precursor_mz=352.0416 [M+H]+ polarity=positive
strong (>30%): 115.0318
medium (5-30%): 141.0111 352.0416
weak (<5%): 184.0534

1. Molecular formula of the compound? C14H13N3O4S2
2. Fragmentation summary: 184.0534 C7H10N3OS+, 141.0111 C5H5N2OS+, 115.0318 C4H7N2S+
3. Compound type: Organoheterocyclic compounds > Benzothiazines
4. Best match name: meloxicam
5. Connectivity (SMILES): Cc1cnc(NC(=O)C2=C(O)c3ccccc3S(=O)(=O)N2C)s1
6. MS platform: Orbitrap ID-X
7. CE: NCE 15%
